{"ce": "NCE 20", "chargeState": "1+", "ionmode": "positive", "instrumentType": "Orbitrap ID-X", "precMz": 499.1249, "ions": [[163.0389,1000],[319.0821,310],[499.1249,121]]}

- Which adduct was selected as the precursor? [M+H-H2O]+
- Write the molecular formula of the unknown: C25H24O12
- Compound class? Alcohols and polyols
- NPClassifier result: Shikimates and Phenylpropanoids / Phenylpropanoids (C6-C3) / Cinnamic acids and derivatives
- Proposed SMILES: O=C(C=Cc1ccc(O)c(O)c1)OC1CC(O)(C(=O)O)CC(OC(=O)C=Cc2ccc(O)c(O)c2)C1O
- Putative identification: Dicaffeoylquinic acid
